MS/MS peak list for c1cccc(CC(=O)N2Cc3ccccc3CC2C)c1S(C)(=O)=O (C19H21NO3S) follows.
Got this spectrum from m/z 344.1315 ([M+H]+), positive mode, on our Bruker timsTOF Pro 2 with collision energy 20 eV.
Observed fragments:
148.1133   68 C10H14N+ | 169.0329   50 C8H9O2S+ | 197.0277   44 C9H9O3S+ | 344.1323   100 C19H22NO3S+
CCS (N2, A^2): 178.2
